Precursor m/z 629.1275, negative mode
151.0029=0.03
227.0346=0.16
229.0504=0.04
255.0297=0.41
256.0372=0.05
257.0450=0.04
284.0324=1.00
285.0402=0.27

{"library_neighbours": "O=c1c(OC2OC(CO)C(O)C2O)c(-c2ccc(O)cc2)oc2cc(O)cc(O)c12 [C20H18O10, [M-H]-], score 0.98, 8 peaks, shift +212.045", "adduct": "[M+Cl]-", "formula": "C27H30O15", "np_class": "Shikimates and Phenylpropanoids > Flavonoids > Flavonols", "groups": "phenol; alcohol; glycoside; benzene ring", "name": "Kaempferol 3-robinobioside", "smiles": "CC1OC(OCC2OC(Oc3c(-c4ccc(O)cc4)oc4cc(O)cc(O)c4c3=O)C(O)C(O)C2O)C(O)C(O)C1O", "instrument": "Orbitrap ID-X", "collision_energy": "NCE 60"}
